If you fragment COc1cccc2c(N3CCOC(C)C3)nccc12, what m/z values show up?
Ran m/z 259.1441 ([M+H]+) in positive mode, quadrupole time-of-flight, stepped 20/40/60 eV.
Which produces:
over 30%: 259.145
5 to 30%: 103.055 117.058 145.054 157.076 158.082 185.071 186.079 199.087 200.094 201.103
